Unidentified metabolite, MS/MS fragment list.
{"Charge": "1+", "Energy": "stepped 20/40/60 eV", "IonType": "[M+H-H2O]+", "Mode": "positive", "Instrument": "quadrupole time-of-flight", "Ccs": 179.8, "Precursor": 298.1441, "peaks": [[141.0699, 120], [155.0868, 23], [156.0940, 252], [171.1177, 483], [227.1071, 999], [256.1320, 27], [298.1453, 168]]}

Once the [M+H-H2O]+ adduct is accounted for, M = 298.1441 + 17.0033 = 315.1474 Da.
Mass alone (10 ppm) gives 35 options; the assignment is C18H21NO4, error +1.0 ppm, RDBE 9.
Diagnostic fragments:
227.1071 C15H15O2+, loss of C3H5NO
171.1177 C13H15+, loss of C5H5NO3
156.0940 C12H12+, loss of C6H8NO3
Which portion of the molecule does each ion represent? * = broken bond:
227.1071 *C(=O)c1ccc(-c2ccc(C(C)(C)C)cc2)o1
Identified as 3-{[5-(4-tert-butylphenyl)furan-2-yl]formamido}propanoic acid (C18H21NO4); SMILES: CC(C)(C)c1ccc(-c2ccc(C(=O)NCCC(=O)O)o2)cc1
Isomeric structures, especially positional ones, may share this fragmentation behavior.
